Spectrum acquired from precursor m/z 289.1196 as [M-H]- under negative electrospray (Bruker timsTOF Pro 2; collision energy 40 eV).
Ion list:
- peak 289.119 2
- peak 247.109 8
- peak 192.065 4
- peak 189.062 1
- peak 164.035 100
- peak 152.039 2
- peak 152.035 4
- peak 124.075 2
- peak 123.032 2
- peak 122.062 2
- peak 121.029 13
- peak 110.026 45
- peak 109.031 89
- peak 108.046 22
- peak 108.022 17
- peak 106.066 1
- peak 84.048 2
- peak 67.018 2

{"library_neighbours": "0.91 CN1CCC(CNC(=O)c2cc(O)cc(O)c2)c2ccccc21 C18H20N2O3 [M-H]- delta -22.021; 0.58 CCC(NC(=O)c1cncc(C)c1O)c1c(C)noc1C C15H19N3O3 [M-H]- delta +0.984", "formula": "C15H18N2O4", "fragments": "247.109 C13H15N2O3-, 192.065 C10H10NO3-, 164.035 C8H6NO3-, 152.035 C7H6NO3-, 121.029 C7H5O2-, 109.031 C6H5O2-, 108.046 C6H6NO-, 108.022 C6H4O2-", "smiles": "Cc1noc(C)c1C(C)CNC(=O)c1cc(O)cc(O)c1"}
